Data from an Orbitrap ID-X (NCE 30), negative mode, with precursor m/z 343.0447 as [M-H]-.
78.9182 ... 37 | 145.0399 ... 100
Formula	C17H17BrN2O
Fragments	78.9182 Br-
Name	2-(4-bromophenyl)-3-propyl-2,3-dihydroquinazolin-4(1H)-one
Smiles	CCCN1C(=O)c2ccccc2NC1c1ccc(Br)cc1
